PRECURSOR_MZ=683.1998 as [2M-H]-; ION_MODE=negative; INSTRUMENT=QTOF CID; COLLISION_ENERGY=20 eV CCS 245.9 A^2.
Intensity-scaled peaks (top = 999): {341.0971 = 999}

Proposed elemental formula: C18H18N2O3S
